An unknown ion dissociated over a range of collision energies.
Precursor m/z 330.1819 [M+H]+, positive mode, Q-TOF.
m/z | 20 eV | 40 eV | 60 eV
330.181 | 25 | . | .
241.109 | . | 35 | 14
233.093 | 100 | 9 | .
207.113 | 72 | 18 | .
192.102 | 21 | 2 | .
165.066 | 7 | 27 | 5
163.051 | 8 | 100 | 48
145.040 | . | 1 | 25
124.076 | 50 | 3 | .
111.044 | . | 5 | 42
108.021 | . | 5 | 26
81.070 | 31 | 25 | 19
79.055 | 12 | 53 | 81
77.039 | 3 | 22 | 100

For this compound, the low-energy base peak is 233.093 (C12H13N2O3+) and the high-energy base peak is 77.039 (C6H5+).
1. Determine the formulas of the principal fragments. 241.109 C15H15NO2+, 233.093 C12H13N2O3+, 207.113 C11H15N2O2+, 165.066 C8H9N2O2+, 163.051 C8H7N2O2+, 145.040 C8H5N2O+, 81.070 C6H9+, 79.055 C6H7+
2. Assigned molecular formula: C18H23N3O3
3. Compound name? rac-(1R,2R,4S,5S)-4-[3-(3-methoxy-4-propoxyphenyl)-1,2,4-oxadiazol-5-yl]bicyclo[3.1.0]hexan-2-amine
4. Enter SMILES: CCCOc1ccc(-c2noc(C3CC(N)C4CC34)n2)cc1OC
